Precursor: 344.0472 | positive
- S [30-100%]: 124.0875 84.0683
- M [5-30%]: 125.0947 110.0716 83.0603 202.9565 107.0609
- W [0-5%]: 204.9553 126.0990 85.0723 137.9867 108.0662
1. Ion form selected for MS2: [M+H]+
2. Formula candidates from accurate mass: C11H8ClF2N7O2 (+0.9 ppm), C13H14ClN3O4S (+1.7 ppm), C12H16Cl2FNO5 (+2.8 ppm), C7H6F5N9S (+3.6 ppm), C9H10ClN9O2S (+9.5 ppm); 113 CHNOPSFCl formulas within 10 ppm
3. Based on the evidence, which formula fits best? C13H14ClN3O4S
4. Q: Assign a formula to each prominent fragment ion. 202.9565 C7H4ClO3S+; 124.0875 C6H10N3+; 110.0716 C5H8N3+
5. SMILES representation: Cc1nn(C)c(C)c1NS(=O)(=O)c1ccc(Cl)c(C(=O)O)c1
6. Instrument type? Bruker timsTOF Pro 2
7. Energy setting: 40 eV
8. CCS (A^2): 170.3
